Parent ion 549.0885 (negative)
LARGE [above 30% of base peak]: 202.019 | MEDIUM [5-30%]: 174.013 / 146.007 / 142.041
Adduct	[2M-H]-
Neutral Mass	275.0477
Formula	C11H9N5O2S
Rdbe	10
Smiles	O=C(O)CCSc1nc2ccccc2c2nnnn12
Instrument	Bruker timsTOF Pro 2
Collision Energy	40 eV
Ccs	207.2
